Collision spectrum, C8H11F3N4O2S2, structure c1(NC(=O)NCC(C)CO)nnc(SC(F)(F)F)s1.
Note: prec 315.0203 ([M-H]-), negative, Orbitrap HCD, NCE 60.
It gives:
41.0143:5[CHN2-] 57.9755:5 66.0096:26 97.9819:8[C2N3S-] 100.9679:100[CF3S-]
